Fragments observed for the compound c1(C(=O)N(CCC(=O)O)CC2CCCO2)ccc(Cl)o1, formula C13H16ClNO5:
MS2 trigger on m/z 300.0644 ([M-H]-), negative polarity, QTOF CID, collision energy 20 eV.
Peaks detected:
228.043 100, 192.067 16, 300.065 15, 100.980 9
Ion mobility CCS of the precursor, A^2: 171.7
